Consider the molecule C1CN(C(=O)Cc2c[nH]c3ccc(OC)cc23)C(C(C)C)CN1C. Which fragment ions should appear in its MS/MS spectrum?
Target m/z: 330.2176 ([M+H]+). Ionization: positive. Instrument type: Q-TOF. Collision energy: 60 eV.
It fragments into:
87.092 3%
89.039 3%
90.047 5%
98.085 3%
100.112 7%
117.058 51%
143.155 5%
145.053 100%
160.076 84%
